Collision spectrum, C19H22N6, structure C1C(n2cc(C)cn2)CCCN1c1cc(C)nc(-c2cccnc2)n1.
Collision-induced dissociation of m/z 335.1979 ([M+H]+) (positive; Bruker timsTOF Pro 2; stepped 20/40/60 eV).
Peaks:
- peak 80.050 I=30 <C5H6N+>
- peak 94.066 I=23 <C6H8N+>
- peak 105.045 I=70 <C6H5N2+>
- peak 170.072 I=101 <C10H8N3+>
- peak 198.103 I=34 <C12H12N3+>
- peak 199.098 I=153 <C11H11N4+>
- peak 211.099 I=23 <C12H11N4+>
- peak 225.114 I=554 <C13H13N4+>
- peak 253.145 I=999 <C15H17N4+>
- peak 335.198 I=884 <C19H23N6+>
CCS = 179.9
